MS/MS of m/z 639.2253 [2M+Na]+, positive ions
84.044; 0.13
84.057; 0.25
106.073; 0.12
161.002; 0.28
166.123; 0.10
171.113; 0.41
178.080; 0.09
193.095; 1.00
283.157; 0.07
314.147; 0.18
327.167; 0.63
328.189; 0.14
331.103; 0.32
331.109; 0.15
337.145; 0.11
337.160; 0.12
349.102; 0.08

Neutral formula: C15H17FN2O4. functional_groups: amide, imide, phenol, benzene ring, aryl fluoride. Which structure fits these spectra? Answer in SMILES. CCCN(C(=O)c1c(O)cccc1F)C1CC(=O)N(C)C1=O. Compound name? 2-fluoro-6-hydroxy-N-(1-methyl-2,5-dioxopyrrolidin-3-yl)-N-propylbenzamide. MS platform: Bruker timsTOF Pro 2. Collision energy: 60 eV. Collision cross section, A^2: 234.8.
